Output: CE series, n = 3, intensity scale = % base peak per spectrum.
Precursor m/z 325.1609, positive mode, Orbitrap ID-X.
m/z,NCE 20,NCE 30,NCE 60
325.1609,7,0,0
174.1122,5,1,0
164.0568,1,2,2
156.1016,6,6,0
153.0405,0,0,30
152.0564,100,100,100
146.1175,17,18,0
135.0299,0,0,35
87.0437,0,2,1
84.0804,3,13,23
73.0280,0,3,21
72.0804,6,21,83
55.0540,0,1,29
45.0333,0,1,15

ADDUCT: [M+H]+
FRAGMENTS: 152.0564 C5H6N5O+, 146.1175 C7H16NO2+, 135.0299 C5H3N4O+, 84.0804 C5H10N+, 73.0280 C3H5O2+, 72.0804 C4H10N+, 55.0540 C4H7+, 45.0333 C2H5O+
FORMULA: C13H20N6O4
SMILES: CC(C)C(N)C(=O)OCCOCn1cnc2c(=O)nc(N)[nH]c21
NAME: Valacyclovir
